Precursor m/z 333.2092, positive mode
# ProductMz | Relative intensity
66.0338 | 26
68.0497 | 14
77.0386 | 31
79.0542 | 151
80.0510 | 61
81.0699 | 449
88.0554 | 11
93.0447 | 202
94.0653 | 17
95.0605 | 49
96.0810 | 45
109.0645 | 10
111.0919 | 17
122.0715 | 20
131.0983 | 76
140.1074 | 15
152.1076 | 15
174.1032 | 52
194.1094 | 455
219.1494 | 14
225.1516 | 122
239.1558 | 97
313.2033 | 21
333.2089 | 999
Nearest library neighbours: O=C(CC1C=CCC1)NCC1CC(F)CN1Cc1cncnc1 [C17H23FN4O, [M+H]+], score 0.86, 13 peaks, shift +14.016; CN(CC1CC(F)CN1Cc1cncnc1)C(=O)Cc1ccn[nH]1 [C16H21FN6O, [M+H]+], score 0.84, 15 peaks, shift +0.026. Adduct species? [M+H]+. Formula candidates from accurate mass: C15H26F2N4O2 (-1.4 ppm), C18H25FN4O (+2.1 ppm), C10H24N10O3 (-4.1 ppm), C19H34Cl2 (-5.5 ppm), C15H29FN4OS (-8.1 ppm); 21 CHNOPSFCl formulas within 10 ppm. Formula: C18H25FN4O. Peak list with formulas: 225.1516 C11H18FN4+; 194.1094 C10H13FN3+; 93.0447 C5H5N2+; 81.0699 C6H9+; 79.0542 C6H7+. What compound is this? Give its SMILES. c1ncc(CN2CC(F)CC2CN(C)C(=O)C2CC=CCC2)cn1. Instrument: Bruker timsTOF Pro 2. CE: 20/40/60 eV combined. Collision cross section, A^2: 178.0.
